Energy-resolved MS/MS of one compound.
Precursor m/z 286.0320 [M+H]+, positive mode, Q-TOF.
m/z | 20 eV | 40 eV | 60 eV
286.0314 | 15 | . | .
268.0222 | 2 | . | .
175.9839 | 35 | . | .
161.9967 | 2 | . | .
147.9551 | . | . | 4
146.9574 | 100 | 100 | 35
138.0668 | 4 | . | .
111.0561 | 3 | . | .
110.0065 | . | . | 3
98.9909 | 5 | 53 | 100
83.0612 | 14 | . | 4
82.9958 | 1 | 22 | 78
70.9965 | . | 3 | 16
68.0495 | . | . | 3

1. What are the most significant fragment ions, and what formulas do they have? 175.9839 C5H6NO2S2+, 146.9574 C4H3O2S2+, 83.0612 C4H7N2+, 82.9958 C4H3S+
2. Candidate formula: C10H11N3O3S2
3. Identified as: N-[(3-cyclopropyl-1,2,4-oxadiazol-5-yl)methyl]thiophene-2-sulfonamide
4. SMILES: c1csc(S(=O)(=O)NCc2nc(C3CC3)no2)c1
